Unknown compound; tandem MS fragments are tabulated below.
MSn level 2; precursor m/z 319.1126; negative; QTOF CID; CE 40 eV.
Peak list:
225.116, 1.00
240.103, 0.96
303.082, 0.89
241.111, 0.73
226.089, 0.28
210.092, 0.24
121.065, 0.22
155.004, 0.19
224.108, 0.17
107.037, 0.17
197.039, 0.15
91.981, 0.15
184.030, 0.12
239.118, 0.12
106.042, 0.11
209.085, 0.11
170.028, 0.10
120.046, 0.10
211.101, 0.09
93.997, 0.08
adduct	[M-H]-
neutral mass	320.1195
precursor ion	C16H19N2O3S-
fragments	303.082 C15H15N2O3S-; 225.116 C15H15NO-; 210.092 C14H12NO-
formula	C16H20N2O3S
rdbe	8
groups	methoxy, aniline nitrogen, sulfonamide, benzene ring
smiles	CNS(=O)(=O)c1ccc(NCc2ccc(C)c(OC)c2)cc1
